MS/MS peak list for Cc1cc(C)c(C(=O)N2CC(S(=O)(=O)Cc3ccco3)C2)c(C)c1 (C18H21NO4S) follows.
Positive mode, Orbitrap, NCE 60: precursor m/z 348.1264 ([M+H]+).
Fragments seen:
mz <- c(53.0384, 81.0331, 91.0539, 119.0851, 137.0958, 147.0801)
intensity <- c(131, 1000, 71, 473, 42, 579)
